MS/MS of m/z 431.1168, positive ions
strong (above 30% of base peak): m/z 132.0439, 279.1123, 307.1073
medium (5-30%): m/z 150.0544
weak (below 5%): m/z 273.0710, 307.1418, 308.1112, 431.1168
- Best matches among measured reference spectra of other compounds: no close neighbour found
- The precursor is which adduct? [M+H]+
- neutral_monoisotopic_mass: 430.1100
- What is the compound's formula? C23H18N4O3S
- Structure, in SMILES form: Cc1ccc(C)c(-n2c(=O)c3ccccc3n(Cc3nc(-c4cccs4)no3)c2=O)c1
- Instrument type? Orbitrap ID-X
- Which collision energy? NCE 20
